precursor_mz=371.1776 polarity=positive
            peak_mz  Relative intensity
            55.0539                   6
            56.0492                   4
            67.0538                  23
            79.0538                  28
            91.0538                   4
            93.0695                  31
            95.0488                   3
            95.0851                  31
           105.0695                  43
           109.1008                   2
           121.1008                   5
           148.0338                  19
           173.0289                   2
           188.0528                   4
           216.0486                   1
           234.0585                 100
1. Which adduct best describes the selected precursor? [M+H]+
2. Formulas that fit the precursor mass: C18H24F2N2O4 (-0.2 ppm), C14H29ClFN4O2P (+0.7 ppm), C12H26N4O9 (+0.9 ppm), C21H26N2O2S (-3.2 ppm), C13H28ClFN6OS (-4.0 ppm); 37 CHNOPSFCl formulas within 5 ppm
3. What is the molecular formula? C21H26N2O2S
4. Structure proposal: Cc1ccc(Cc2nc(C(=O)NC3CCOC4(CCCC4)C3)cs2)cc1
5. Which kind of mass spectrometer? Orbitrap ID-X
6. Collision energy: 60% (normalized)
